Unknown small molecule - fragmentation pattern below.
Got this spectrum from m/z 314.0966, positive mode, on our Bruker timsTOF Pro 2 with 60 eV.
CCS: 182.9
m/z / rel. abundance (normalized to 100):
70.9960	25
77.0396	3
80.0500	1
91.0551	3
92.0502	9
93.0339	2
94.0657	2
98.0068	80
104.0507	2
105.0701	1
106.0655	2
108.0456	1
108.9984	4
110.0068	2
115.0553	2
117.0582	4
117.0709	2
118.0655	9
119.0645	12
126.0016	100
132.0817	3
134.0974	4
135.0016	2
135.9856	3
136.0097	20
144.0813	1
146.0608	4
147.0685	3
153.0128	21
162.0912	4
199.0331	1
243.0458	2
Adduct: [M+H]+
Neutral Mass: 313.0885
Diagnostic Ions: 77.0396 = phenyl
Formula: C16H15N3O2S
Smiles: CC(C)C(=O)Nc1ccc(Oc2ncnc3ccsc23)cc1
